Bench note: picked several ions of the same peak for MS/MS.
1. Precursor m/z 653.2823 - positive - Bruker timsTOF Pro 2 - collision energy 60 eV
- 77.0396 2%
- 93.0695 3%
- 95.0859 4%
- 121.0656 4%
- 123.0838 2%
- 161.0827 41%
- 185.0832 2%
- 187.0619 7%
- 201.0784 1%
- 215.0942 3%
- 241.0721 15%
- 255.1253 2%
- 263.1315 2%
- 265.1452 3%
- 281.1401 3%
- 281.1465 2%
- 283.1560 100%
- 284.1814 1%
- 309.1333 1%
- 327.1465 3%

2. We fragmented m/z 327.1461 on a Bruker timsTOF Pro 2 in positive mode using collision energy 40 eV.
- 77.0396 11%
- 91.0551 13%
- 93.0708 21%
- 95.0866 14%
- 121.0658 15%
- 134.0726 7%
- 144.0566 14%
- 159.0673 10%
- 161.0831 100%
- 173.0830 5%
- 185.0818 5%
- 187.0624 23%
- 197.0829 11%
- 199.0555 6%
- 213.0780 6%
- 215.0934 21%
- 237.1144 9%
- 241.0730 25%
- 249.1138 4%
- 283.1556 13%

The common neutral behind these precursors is 326.1375 from 653.2823 as [2M+H]+; 326.1388 from 327.1461 as [M+H]+.
Formula: C17H18N4O3. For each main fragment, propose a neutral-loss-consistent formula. from the [2M+H]+ precursor, 283.1560 C16H19N4O+, 241.0721 C12H9N4O2+, 187.0619 C9H7N4O+, 161.0827 C8H9N4+, 121.0656 C8H9O+. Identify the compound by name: 2-{[3-(4H-1,2,4-triazol-3-yl)phenyl]carbamoyl}spiro[3.3]heptane-2-carboxylic acid. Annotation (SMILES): O=C(O)C1(C(=O)Nc2cccc(-c3nnc[nH]3)c2)CC2(CCC2)C1.
